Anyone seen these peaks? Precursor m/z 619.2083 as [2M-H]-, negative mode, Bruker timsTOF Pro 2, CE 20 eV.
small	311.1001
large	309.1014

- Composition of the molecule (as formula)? C15H19ClN2O3
- Write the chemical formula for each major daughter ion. 309.1014 C15H18ClN2O3-
